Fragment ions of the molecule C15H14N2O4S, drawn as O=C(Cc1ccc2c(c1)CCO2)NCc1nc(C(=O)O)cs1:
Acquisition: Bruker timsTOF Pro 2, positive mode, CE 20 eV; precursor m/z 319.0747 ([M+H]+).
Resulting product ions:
{"peaks": [[133.0652,94,"C9H9O+"],[141.0121,17,"C5H5N2OS+"],[141.9961,4,"C5H4NO2S+"],[143.0276,4,"C5H7N2OS+"],[159.0228,100],[301.0651,3,"C15H13N2O3S+"],[319.0751,7,"C15H15N2O4S+"]]}
Ion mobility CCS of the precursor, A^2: 177.9
